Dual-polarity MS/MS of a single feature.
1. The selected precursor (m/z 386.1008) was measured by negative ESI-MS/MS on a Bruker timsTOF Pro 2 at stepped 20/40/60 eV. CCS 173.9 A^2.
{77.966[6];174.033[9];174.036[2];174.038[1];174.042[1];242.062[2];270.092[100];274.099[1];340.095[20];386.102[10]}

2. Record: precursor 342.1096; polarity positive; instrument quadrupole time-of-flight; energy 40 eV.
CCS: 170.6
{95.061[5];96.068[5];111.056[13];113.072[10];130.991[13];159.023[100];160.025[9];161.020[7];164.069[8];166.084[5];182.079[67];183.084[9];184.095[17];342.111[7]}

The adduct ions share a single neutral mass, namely 341.1026 from 386.1008 as [M+HCOO]-, 341.1023 from 342.1096 as [M+H]+.
formula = C12H18F3N3O3S
fragments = from the [M+H]+ precursor, 184.095 C7H13F3NO+; 182.079 C7H11F3NO+; 166.084 C7H11F3N+; 130.991 C3H3N2O2S+; 96.068 C5H8N2+
smiles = CCn1cc(S(=O)(=O)N2CCC(C(O)C(F)(F)F)CC2)cn1
